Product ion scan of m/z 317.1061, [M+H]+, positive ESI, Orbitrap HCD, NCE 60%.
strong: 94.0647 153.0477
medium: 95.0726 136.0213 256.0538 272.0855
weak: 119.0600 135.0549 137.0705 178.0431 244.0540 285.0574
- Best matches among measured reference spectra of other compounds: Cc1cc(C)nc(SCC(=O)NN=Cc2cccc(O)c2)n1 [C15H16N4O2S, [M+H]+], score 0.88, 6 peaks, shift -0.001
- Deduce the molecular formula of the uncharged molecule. C15H16N4O2S
- Canonical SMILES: c1(SCC(=O)Nc2oc(C)c(C)c2C#N)nc(C)cc(C)n1
- Name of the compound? N-(3-cyano-4,5-dimethyl-2-furyl)-2-[(4,6-dimethyl-2-pyrimidinyl)sulfanyl]acetamide
